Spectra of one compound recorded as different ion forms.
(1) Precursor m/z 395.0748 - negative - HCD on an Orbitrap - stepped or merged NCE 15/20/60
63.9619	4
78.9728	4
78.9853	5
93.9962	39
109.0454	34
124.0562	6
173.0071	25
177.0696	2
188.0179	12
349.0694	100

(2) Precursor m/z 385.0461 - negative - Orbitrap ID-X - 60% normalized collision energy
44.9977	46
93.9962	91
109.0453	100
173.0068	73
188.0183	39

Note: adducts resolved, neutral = 350.0766 from 395.0748 as [M+HCOO]-; 350.0767 from 385.0461 as [M+Cl]-.
What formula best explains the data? C13H19FN2O4S2
MS2 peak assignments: from the [M+HCOO]- precursor, 349.0694 C13H18FN2O4S2-, 109.0454 C7H6F-, 93.9962 CH4NO2S-, 78.9853 CH3O2S-, 63.9619 O2S-
Proposed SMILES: Cc1ccc(S(=O)(=O)N2CCCC(NS(C)(=O)=O)C2)cc1F
